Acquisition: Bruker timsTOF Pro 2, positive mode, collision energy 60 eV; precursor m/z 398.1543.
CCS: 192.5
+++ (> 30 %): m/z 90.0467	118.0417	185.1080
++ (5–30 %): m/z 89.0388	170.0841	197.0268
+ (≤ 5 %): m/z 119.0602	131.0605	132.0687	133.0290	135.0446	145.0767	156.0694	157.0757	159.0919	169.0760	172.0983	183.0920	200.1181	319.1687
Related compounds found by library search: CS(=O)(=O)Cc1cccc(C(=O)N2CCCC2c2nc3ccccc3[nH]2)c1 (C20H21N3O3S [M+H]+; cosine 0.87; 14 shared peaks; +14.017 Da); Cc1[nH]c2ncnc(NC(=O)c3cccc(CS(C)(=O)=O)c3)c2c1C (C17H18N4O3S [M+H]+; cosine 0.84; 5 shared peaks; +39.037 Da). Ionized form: [M+H]+. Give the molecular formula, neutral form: C21H23N3O3S. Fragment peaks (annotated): 185.1080 C12H13N2+; 90.0467 C7H6+; 89.0388 C7H5+. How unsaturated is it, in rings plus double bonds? 12. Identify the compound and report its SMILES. CS(=O)(=O)Cc1cccc(C(=O)N2CCCC(c3nc4ccccc4[nH]3)C2)c1.
